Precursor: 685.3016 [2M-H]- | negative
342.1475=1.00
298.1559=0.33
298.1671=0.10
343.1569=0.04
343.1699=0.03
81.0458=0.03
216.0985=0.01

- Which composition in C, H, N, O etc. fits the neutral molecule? C18H21N3O4
- Anyone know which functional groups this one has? carboxylic acid; amide; benzene ring; pyrazole
- Assigned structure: Cn1ncc(C(=O)O)c1C(=O)NCC1(c2ccccc2)CCCCO1
- Which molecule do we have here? 1-methyl-5-{[(2-phenyloxan-2-yl)methyl]carbamoyl}-1H-pyrazole-4-carboxylic acid
- Instrument: Bruker timsTOF Pro 2
- CE: 40 eV
- CCS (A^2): 254.6
